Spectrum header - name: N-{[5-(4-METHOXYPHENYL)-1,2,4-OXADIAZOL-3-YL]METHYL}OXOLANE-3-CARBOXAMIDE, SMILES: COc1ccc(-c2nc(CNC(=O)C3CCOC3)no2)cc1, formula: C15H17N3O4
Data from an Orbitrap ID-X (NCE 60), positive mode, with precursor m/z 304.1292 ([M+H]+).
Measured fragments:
over 30%: 135.0438, 43.0540 [C3H7+] | 5 to 30%: 71.0488 [C4H7O+], 41.0384 [C3H5+], 69.0331 [C4H5O+], 159.0677, 99.0437 [C5H7O2+], 125.0594, 95.0488 [C6H7O+] | up to 5%: 105.0443, 92.0253, 133.0520, 77.0382 [C6H5+], 79.0538 [C6H7+]
